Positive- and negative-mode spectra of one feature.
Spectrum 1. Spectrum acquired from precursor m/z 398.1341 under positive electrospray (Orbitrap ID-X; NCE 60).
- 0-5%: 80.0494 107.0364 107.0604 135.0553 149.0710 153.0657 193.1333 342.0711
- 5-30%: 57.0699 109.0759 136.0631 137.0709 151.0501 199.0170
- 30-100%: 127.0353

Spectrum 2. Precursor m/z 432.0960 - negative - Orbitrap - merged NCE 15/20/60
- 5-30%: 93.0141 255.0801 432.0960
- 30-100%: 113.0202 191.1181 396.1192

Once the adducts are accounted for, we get 397.1268 from 398.1341 as [M+H]+; 397.1266 from 432.0960 as [M+Cl]-.
Question: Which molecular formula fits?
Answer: C18H21F2N3O3S
Question: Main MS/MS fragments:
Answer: from the [M+Cl]- precursor, 396.1192 C18H20F2N3O3S-, 191.1181 C11H15N2O-, 93.0141 C6H2F-
Question: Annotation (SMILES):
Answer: CC(C)CN1CCn2cc(S(=O)(=O)NCc3ccc(F)cc3F)cc2C1=O
